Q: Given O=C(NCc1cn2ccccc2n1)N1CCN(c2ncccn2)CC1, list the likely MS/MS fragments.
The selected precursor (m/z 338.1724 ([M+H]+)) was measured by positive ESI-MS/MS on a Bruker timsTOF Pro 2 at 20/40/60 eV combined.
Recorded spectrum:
[78.035] 2
[105.046] 14
[122.072] 7
[131.062] 100
[148.088] 2
[149.083] 3
[165.114] 9
[174.068] 100
[191.093] 2
[338.173] 7
